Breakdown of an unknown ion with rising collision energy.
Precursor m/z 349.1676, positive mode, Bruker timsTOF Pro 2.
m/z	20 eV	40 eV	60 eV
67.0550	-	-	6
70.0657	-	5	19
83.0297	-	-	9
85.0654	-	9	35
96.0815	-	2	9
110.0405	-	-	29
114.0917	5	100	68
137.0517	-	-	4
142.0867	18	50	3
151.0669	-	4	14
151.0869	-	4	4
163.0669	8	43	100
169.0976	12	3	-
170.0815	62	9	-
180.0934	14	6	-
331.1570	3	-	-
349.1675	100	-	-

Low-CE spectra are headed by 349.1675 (C17H22FN4O3+); high-CE spectra are headed by 163.0669 (C9H8FN2+).
Precursor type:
[M+H]+
List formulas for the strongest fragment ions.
180.0934 C9H11FN3+; 170.0815 C8H12NO3+; 169.0976 C8H13N2O2+; 163.0669 C9H8FN2+; 151.0669 C8H8FN2+; 142.0867 C7H12NO2+; 114.0917 C6H12NO+; 85.0654 C5H9O+
Which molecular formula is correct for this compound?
C17H21FN4O3
Translate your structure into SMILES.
O=C(CN1CCCCC(O)C1=O)NCCc1nc2cc(F)ccc2[nH]1
